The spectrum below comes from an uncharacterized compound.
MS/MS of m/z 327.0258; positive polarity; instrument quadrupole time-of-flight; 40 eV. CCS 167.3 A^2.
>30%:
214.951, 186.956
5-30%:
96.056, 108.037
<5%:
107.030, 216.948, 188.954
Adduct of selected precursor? [M+H]+
Anyone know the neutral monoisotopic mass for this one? 326.0179
What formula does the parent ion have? C12H13BrFN4O+
MS2 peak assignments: 214.951 C8H5BrFO+; 186.956 C7H5BrF+; 96.056 C4H6N3+
m/z 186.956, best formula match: C7H5BrF+
For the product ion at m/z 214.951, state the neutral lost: C4H8N4
Best-fit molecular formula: C12H12BrFN4O
Sum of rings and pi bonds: 8
Predicted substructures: amide; benzene ring; aryl fluoride; aryl bromide
Deduced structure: Cc1c(Br)cc(F)cc1C(=O)NC(C)c1nc[nH]n1
